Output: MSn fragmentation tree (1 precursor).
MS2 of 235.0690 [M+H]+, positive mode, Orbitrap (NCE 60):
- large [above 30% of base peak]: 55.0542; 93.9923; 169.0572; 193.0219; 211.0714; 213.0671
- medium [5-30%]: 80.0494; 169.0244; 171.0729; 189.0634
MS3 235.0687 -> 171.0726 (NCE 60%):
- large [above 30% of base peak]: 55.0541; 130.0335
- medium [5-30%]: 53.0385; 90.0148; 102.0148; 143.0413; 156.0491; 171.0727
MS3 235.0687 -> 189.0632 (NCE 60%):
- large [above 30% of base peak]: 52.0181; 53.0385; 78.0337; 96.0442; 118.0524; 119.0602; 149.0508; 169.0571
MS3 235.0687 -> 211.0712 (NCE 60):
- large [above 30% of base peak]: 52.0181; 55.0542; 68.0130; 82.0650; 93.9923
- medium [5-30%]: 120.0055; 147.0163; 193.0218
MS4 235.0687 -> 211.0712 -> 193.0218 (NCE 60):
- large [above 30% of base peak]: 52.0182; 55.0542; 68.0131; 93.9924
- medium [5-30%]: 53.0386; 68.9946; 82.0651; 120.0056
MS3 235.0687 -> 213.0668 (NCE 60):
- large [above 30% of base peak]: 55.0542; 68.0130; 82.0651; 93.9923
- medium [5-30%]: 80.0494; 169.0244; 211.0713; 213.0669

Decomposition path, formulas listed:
C9H10F3N2O2+ -(CHFO2)-> C8H9F2N2+
C9H10F3N2O2+ -(CH2O2)-> C8H8F3N2+
1. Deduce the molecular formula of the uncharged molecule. C9H9F3N2O2
2. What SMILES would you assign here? O=C(O)c1c(C(F)(F)F)nc2n1CCCC2
